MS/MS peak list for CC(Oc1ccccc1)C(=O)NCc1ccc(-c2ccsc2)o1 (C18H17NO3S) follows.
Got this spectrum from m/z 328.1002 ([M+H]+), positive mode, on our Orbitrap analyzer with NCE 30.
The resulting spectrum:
Masse 79.0540, Int. 55
Masse 107.0488, Int. 353
Masse 145.0282, Int. 156
Masse 163.0211, Int. 1000
Masse 234.0584, Int. 64
